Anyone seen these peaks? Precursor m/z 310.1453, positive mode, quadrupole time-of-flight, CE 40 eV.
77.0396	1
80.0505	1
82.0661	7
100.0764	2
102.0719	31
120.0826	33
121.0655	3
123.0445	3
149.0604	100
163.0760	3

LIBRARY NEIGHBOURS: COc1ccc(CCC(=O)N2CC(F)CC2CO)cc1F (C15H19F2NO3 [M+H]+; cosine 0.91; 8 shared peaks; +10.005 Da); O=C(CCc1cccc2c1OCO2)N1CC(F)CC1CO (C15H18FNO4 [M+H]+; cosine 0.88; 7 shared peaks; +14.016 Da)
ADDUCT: [M+H]+
FORMULA: C16H20FNO4
FRAGMENTS: 120.0826 C5H11FNO+, 102.0719 C5H9FN+, 82.0661 C5H8N+
SMILES: O=C(CCc1ccc2c(c1)OCCO2)N1CC(F)CC1CO
